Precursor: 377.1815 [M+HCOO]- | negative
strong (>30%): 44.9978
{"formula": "C16H28O7", "fragments": "44.9978 CHO2-", "rdbe": "3", "class": "Prenol lipids / Terpene glycosides", "np_class": "Terpenoids > Monoterpenoids > Acyclic monoterpenoids", "groups": "alcohol, glycoside, prenyl", "smiles": "CC(C)=CCC(O)C(C)=CCOC1OC(CO)C(O)C(O)C1O", "name": "Rosiridin", "instrument": "Orbitrap ID-X", "collision_energy": "20% (normalized)"}
